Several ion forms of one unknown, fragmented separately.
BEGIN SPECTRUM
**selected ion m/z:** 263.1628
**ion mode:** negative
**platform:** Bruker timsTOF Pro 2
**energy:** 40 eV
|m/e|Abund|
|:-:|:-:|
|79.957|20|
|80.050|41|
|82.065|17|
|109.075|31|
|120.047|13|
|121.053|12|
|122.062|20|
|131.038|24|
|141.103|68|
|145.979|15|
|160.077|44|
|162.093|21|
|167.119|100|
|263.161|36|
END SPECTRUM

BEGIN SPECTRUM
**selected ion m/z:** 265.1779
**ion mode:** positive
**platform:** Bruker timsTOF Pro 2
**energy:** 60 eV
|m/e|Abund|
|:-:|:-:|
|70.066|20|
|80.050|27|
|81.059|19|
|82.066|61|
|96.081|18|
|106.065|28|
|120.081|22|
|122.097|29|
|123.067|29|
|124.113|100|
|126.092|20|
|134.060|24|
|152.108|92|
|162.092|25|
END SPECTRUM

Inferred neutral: 264.1701 from 263.1628 as [M-H]-; 264.1706 from 265.1779 as [M+H]+
Q: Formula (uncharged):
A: C12H20N6O
Q: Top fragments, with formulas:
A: from the [M-H]- precursor, 167.119 C9H15N2O-; 160.077 C10H10NO-; 141.103 C7H13N2O-; 109.075 C6H9N2-; 80.050 C5H6N-
Q: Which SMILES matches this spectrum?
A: n1nn[nH]c1C1CCCN1C(=O)C1(CN(C)C)CC1
